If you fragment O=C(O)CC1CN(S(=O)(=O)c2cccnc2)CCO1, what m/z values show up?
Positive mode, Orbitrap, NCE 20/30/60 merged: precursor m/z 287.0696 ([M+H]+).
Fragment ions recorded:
227.049 (I=100) [C9H11N2O3S+] 84.044 (I=84) [C4H6NO+] 110.060 (I=34) [C6H8NO+] 287.070 (I=31) [C11H15N2O5S+] 144.011 (I=31) [C5H6NO2S+] 79.041 (I=30) [C5H5N+] 269.059 (I=28) [C11H13N2O4S+] 80.049 (I=24) [C5H6N+] 96.044 (I=15) [C5H6NO+] 144.065 (I=14) [C6H10NO3+] 56.049 (I=13) [C3H6N+] 78.034 (I=13) [C5H4N+] 68.049 (I=11) [C4H6N+] 98.060 (I=11) [C5H8NO+] 53.038 (I=8) [C4H5+] 160.006 (I=8) [C5H6NO3S+]
